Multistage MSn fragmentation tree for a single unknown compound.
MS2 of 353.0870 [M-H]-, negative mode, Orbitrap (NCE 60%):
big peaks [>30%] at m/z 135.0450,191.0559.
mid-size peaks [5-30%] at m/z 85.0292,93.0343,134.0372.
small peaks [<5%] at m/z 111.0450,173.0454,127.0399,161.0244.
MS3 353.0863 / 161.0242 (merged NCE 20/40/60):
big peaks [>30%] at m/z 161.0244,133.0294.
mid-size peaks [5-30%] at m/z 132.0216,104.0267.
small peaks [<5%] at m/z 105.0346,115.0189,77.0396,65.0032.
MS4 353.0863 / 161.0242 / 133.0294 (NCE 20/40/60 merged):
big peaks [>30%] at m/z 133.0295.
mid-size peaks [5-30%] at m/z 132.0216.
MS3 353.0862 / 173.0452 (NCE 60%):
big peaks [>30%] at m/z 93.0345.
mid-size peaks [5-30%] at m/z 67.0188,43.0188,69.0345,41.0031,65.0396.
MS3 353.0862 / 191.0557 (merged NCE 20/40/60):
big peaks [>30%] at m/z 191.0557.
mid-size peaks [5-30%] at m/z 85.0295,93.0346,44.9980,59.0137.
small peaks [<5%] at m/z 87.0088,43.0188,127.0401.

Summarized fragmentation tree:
C16H17O9-, minus C7H12O6 gives C9H5O3-, minus CO gives C8H5O2-
C16H17O9-, minus C9H8O4 gives C7H9O5-
C16H17O9-, minus C9H6O3 gives C7H11O6-
Empirical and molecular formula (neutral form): C16H18O9
Assigned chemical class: Alcohols and polyols
Resolved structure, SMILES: O=C(C=Cc1ccc(O)c(O)c1)OC1CC(O)(C(=O)O)CC(O)C1O
